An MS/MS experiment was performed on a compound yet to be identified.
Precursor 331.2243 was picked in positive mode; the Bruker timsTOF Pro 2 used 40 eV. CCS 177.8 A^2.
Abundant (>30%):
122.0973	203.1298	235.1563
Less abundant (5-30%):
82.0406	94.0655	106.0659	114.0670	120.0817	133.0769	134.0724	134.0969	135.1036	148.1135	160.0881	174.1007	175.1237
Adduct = [M+H]+
Formula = C17H26N6O
Smiles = COCc1n[nH]c(C2CN(CCc3ccnn3C)CC2C2CC2)n1
